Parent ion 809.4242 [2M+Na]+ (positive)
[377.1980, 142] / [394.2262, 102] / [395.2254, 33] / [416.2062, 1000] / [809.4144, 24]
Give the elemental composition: C22H27N5O2
Any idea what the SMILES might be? CCc1cccc(CC)c1NC(=O)CCc1c(C)nc2c(C(N)=O)cnn2c1C
Instrument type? Bruker timsTOF Pro 2
Collision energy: stepped 20/40/60 eV
CCS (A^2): 268.8
